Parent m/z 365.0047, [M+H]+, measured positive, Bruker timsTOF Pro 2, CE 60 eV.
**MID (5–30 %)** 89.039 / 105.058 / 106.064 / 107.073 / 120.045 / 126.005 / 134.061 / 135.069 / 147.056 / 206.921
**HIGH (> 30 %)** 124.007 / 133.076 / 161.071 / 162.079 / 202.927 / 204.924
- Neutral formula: C16H14BrClN2O
- Which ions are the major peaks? 202.927 C7H5BrCl+, 162.079 C9H10N2O+, 161.071 C9H9N2O+, 133.076 C8H9N2+, 124.007 C7H5Cl+
- Structure, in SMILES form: CN1Cc2ccc(NCc3ccc(Br)cc3Cl)cc2C1=O
